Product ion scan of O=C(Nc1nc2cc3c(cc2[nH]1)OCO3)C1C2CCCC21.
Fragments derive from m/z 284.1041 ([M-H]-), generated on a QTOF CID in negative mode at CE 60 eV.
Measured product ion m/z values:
148.0514:100[C7H6N3O-] 147.0441:84 146.0360:62[C7H4N3O-] 132.0327:48[C7H4N2O-] 118.0411:25[C6H4N3-] 174.0314:20[C8H4N3O2-] 119.0248:15[C6H3N2O-] 91.0308:12 130.0422:10[C7H4N3-] 176.0470:8[C8H6N3O2-] 130.0387:7 121.0405:6[C6H5N2O-] 107.0258:5 149.0725:5 183.0560:5[C11H7N2O-] 120.0352:4[C6H4N2O-] 120.0565:4[C6H6N3-] 159.0443:3 92.0255:3 94.0283:3[C5H4NO-]
